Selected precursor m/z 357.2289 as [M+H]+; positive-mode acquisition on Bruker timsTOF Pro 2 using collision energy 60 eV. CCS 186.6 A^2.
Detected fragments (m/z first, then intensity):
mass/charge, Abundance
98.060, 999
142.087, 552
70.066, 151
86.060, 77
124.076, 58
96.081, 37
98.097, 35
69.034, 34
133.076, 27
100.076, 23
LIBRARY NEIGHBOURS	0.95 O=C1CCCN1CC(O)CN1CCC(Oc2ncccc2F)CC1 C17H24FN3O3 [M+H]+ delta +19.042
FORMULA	C20H28N4O2
FRAGMENTS	142.087 C7H12NO2+; 98.060 C5H8NO+; 70.066 C4H8N+
DIAGNOSTIC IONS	70.066 = pyrrolinium (proline/pyrrolidine immonium)
SMILES	C1CCC(=O)N1CC(O)CN1CCC(n2c(C)nc3ccccc32)CC1
